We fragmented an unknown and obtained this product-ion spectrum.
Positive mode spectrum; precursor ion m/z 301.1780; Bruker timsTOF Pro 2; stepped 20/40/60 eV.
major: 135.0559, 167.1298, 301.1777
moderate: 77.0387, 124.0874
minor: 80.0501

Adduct [M+H]+ -> M = 301.1780 - 1.0073 = 300.1707 Da
Mass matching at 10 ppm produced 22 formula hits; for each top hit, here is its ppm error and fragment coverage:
C12H21FN6O2 -0.9 ppm, 100%
C13H25N4O2P -2.6 ppm, 100%
C15H20N6O +2.9 ppm, 100%
C12H24N6OS -8.4 ppm, 100%
Tie-break: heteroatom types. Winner C15H20N6O (+2.9 ppm, RDBE 9); runner-up C12H21FN6O2 needs more element kinds.
My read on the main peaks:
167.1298 C8H15N4+, loss of C7H6N2O
135.0559 C7H7N2O+, loss of C8H14N4
124.0874 C6H10N3+, loss of C9H11N3O
Fragment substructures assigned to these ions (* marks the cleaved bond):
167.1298 *N1CCn2c(nnc2C(C)C)C1
135.0559 *C(=O)c1n[nH]c2c1CCC2
Match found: C15H20N6O / CC(C)c1nnc2n1CCN(C(=O)c1n[nH]c3c1CCC3)C2
